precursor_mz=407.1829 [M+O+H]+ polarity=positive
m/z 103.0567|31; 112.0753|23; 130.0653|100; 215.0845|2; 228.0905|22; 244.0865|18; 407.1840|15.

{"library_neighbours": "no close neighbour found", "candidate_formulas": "C21H22N6O2 (+0.7 ppm), C12H31ClN6O4S (-2.3 ppm), C10H28Cl2N10O2 (+8.5 ppm); 102 CHNOPSFCl formulas within 10 ppm", "formula": "C21H22N6O2", "groups": "methoxy; tertiary amine; nitrile; benzene ring; piperidine", "smiles": "COC1(c2nc(-c3cnccn3)no2)CCN(Cc2ccc(C#N)cc2C)CC1", "name": "4-({4-methoxy-4-[3-(pyrazin-2-yl)-1,2,4-oxadiazol-5-yl]piperidin-1-yl}methyl)-3-methylbenzonitrile", "instrument": "Bruker timsTOF Pro 2", "collision_energy": "stepped 20/40/60 eV", "ccs": "207.4"}
